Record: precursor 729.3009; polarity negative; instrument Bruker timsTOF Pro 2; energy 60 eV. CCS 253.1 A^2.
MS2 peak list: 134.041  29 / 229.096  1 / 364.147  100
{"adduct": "[2M-H]-", "formula": "C21H20FN3O2", "fragments": "134.041 C8H5FN-", "smiles": "CC(NC(=O)c1cc2cc(F)ccc2[nH]1)c1cccc(N2CCCC2=O)c1"}
